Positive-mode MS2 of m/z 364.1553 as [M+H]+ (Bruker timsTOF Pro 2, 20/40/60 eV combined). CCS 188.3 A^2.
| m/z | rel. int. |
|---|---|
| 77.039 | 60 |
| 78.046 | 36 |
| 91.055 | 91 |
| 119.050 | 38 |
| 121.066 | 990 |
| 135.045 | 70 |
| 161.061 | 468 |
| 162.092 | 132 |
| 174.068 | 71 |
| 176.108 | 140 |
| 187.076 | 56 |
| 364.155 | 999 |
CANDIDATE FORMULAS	C22H21NO4 (+2.7 ppm), C12H19F6N5O (-3.7 ppm), C15H18FN7O3 (+6.9 ppm), C18H23FN3O2P (-8.7 ppm), C14H28ClF2NO3S (+9.3 ppm); 76 CHNOPSFCl formulas within 10 ppm
FORMULA	C22H21NO4
DIAGNOSTIC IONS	121.066 = methoxybenzyl; 91.055 = benzyl/tropylium; 77.039 = phenyl
SMILES	c12cc(C)ccc1oc(C(=O)N(Cc1ccc(OC)cc1)C1CC1)cc2=O
